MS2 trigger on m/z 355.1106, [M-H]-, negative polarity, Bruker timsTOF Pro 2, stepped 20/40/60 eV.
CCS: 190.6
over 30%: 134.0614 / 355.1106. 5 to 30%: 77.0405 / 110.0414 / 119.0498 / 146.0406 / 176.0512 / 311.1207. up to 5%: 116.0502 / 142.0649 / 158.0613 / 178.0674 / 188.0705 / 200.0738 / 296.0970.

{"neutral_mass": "356.1172", "precursor_ion": "C19H16FN2O4-", "formula": "C19H17FN2O4", "smiles": "CN(C(=O)c1ccc(C(=O)O)cc1)C1CCN(c2ccccc2F)C1=O", "name": "4-{[1-(2-fluorophenyl)-2-oxopyrrolidin-3-yl](methyl)carbamoyl}benzoic acid"}
